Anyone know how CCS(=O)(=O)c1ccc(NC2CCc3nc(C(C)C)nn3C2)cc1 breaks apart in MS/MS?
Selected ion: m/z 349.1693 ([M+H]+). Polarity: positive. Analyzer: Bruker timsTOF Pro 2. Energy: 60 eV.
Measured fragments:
tall (>30%) | 130.0655, 148.0875, 164.1186
medium (5-30%) | 105.0576, 122.0716, 132.0806, 138.1028, 241.1452
CCS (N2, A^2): 180.2
